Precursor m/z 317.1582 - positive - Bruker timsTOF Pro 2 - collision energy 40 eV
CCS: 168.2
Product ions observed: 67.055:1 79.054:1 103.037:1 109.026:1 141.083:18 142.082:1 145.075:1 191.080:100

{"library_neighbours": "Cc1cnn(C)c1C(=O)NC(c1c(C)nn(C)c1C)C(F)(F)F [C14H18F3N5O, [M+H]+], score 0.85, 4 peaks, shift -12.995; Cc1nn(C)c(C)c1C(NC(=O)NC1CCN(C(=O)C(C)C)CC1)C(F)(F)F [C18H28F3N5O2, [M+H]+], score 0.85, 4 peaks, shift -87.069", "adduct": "[M+H-H2O]+", "neutral_mass": "334.1617", "candidate_formulas": "C14H21F3N4O2 (-0.5 ppm), C12H26N6OS2 (+1.6 ppm), C17H20F2N4O (+2.9 ppm); 37 CHNOPSFCl formulas within 10 ppm", "formula": "C14H21F3N4O2", "smiles": "Cc1nn(C)c(C)c1C(NC(=O)NCC1(CO)CC1)C(F)(F)F", "name": "3-{[1-(hydroxymethyl)cyclopropyl]methyl}-1-[2,2,2-trifluoro-1-(1,3,5-trimethyl-1H-pyrazol-4-yl)ethyl]urea"}
